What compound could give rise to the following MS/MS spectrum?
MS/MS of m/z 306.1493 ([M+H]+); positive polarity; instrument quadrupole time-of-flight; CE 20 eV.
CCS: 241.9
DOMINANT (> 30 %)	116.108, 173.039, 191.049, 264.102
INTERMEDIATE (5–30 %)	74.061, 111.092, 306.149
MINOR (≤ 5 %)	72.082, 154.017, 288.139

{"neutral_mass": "305.1409", "precursor_ion": "C12H24N3O4S+", "fragments": "264.102 C9H18N3O4S+, 173.039 C6H9N2O2S+, 116.108 C6H14NO+, 111.092 C6H11N2+, 74.061 C3H8NO+, 72.082 C4H10N+", "neutral_losses": "C3H6 (propene) to 264.102", "formula": "C12H23N3O4S", "rdbe": "3", "groups": "alcohol, sulfonamide, pyrazole", "smiles": "C(C(O)CO)N(C(C)C)S(=O)(=O)c1c(C)nn(C)c1C"}
